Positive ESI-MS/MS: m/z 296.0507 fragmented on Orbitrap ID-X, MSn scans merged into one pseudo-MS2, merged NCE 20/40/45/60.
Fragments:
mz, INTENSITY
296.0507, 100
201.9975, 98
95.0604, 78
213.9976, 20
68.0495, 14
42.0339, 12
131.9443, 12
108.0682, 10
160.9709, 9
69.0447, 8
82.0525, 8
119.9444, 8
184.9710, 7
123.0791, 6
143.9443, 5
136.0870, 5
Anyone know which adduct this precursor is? [M+H]+. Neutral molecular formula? C11H14BrN5. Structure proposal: Cc1nc(C)c(Br)c(NCCc2ccn[nH]2)n1.
